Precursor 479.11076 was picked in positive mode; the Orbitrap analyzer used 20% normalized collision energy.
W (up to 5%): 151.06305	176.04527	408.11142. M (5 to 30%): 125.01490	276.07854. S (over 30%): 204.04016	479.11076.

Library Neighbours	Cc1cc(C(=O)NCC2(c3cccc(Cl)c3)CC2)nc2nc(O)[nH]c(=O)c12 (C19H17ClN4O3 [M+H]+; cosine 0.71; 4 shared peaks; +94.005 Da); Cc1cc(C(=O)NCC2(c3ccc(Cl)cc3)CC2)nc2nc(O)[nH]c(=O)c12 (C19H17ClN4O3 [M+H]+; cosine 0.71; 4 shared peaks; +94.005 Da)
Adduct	[M+H]+
Neutral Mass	478.1044
Formula	C24H19ClN4O5
Precursor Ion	C24H20ClN4O5+
Diagnostic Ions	125.01490 = chlorobenzyl
Smiles	C1COc2ccc(NC(=O)Cn3c(=O)n(Cc4ccc(Cl)cc4)c(=O)c4ncccc43)cc2O1
